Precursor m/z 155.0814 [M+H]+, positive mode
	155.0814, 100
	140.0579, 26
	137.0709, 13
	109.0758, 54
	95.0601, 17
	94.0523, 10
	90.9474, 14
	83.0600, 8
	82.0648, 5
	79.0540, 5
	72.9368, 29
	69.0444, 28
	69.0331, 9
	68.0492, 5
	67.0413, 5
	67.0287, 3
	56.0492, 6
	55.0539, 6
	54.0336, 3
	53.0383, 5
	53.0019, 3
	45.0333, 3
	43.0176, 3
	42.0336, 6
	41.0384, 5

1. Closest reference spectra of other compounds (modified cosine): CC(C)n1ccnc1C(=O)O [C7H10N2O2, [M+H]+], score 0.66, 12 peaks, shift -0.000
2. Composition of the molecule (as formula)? C7H10N2O2
3. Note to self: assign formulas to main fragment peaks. 140.0579 C6H8N2O2+; 109.0758 C6H9N2+; 69.0444 C3H5N2+
4. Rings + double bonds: 4
5. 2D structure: CC(C)c1cc(C(=O)O)n[nH]1
6. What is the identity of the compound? 5-isopropyl-1H-pyrazole-3-carboxylic acid
7. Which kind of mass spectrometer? Orbitrap ID-X
8. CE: 45% (normalized)
